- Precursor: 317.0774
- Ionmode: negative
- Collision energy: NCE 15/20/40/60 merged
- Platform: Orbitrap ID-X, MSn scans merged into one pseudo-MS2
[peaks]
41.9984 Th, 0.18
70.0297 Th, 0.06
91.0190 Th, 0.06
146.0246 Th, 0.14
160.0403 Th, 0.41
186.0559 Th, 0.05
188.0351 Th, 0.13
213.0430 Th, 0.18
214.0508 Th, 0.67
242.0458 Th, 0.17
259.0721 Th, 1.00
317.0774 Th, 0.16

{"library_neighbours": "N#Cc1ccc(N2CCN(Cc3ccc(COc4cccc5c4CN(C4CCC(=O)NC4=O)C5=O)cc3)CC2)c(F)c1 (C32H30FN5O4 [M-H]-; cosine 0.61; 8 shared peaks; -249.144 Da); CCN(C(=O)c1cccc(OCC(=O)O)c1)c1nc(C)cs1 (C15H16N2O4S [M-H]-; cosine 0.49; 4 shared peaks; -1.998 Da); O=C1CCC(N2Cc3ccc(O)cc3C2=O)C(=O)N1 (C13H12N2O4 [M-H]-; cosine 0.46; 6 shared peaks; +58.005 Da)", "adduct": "[M-H]-", "candidate_formulas": "C11H18F4N2S2 (-0.2 ppm), C15H14N2O6 (-1.6 ppm), C16H18N2OS2 (-4.3 ppm); 34 CHNOPSFCl formulas within 5 ppm", "formula": "C15H14N2O6", "groups": "carboxylic acid; lactam; imide; benzene ring", "smiles": "O=C(O)COc1cccc2c1CN(C1CCC(=O)NC1=O)C2=O"}
